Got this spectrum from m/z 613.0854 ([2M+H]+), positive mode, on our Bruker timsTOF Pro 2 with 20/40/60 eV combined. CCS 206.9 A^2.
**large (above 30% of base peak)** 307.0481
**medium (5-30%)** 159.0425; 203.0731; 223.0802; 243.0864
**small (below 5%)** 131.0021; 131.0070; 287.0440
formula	C10H9F3N4O2S
precursor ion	C20H19F6N8O4S2+
fragments	131.0021 C2H3N4OS+
smiles	O=S(=O)(Cc1ccccc1C(F)(F)F)Nc1nnc[nH]1
